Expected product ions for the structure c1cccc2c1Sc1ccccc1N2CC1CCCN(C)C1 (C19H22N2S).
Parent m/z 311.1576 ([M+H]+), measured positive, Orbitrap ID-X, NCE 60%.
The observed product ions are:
  44.0494: 56
  58.0650: 999
  70.0649: 319
  84.0806: 275
  98.0962: 137
  112.1119: 325
  179.0732: 98
  180.0810: 616
  199.0452: 88
  212.0533: 374
  236.0534: 175
  237.0611: 53
